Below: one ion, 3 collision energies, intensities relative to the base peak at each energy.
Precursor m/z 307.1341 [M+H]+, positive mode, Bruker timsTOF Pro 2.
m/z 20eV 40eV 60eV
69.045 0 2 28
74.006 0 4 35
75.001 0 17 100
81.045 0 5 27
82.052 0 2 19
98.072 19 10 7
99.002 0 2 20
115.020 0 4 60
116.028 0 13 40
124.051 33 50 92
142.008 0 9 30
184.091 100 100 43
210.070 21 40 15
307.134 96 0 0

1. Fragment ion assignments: 210.070 C9H12N3OS+, 184.091 C8H14N3S+, 142.008 C4H4N3OS+, 124.051 C5H6N3O+, 116.028 C3H6N3S+, 99.002 C3H3N2S+, 98.072 C4H8N3+, 82.052 C4H6N2+
2. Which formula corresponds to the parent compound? C13H18N6OS
3. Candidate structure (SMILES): Cn1cc(NC(=O)Nc2nnc(CC3CCCC3)s2)cn1
4. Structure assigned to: 1-[5-(cyclopentylmethyl)-1,3,4-thiadiazol-2-yl]-3-(1-methyl-1H-pyrazol-4-yl)urea
